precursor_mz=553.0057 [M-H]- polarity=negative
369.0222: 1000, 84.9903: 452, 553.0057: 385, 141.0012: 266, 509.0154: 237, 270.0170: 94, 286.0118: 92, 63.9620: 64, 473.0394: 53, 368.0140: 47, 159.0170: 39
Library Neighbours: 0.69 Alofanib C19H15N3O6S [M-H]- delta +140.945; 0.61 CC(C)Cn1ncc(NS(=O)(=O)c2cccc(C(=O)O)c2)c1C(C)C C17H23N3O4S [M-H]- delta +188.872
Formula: C21H13ClF6N2O5S
Neutral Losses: CO2 (carbon dioxide) to 509.0154
Smiles: O=C(O)c1ccc(S(=O)(=O)N(Cc2ccc(OC(F)(F)F)cc2)c2ncc(C(F)(F)F)cc2Cl)cc1
Instrument: Orbitrap ID-X
Collision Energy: NCE 20/30/60 merged
